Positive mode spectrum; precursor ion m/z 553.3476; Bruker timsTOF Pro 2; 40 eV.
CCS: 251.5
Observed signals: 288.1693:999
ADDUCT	[2M+Na]+
NEUTRAL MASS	265.1790
FORMULA	C14H23N3O2
